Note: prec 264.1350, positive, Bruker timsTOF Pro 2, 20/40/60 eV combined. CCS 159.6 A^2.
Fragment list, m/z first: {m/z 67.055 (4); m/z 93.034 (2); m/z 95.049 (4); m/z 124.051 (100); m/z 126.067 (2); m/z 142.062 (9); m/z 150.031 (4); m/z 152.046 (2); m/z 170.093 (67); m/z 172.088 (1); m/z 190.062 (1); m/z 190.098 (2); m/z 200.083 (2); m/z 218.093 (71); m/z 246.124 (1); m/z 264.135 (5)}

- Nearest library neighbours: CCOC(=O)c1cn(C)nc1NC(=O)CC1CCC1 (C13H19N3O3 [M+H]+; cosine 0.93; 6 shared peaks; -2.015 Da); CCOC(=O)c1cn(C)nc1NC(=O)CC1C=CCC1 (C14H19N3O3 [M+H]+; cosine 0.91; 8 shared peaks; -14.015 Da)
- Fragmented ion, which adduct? [M+H]+
- Calc. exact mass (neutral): 263.1270
- Give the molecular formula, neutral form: C13H17N3O3
- Assigned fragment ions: 218.093 C11H12N3O2+; 170.093 C7H12N3O2+; 150.031 C6H4N3O2+; 142.062 C5H8N3O2+; 124.051 C5H6N3O+; 95.049 C6H7O+; 67.055 C5H7+
- Losses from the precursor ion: C2H6O (ethanol) to 218.093
- Structure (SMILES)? CCOC(=O)c1cn(C)nc1NC(=O)C1CC=CC1
